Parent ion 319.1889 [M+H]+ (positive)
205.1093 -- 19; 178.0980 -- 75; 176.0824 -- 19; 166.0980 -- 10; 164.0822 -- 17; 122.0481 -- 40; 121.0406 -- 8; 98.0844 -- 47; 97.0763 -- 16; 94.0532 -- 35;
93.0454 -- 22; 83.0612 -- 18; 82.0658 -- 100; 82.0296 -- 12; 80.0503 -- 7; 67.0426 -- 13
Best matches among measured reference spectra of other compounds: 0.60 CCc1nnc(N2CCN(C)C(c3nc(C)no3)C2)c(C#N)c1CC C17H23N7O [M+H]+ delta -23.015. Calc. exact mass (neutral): 318.1804. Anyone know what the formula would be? C15H22N6O2. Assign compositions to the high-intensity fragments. 178.0980 C9H12N3O+, 98.0844 C5H10N2+, 94.0532 C5H6N2+, 93.0454 C5H5N2+, 82.0658 C5H8N+. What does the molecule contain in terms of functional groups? methoxy, tertiary amine, piperazine, pyrimidine. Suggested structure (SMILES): COc1nc(C)nc(N2CCN(C)C(c3nc(C)no3)C2)c1C. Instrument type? Bruker timsTOF Pro 2. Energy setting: 60 eV.
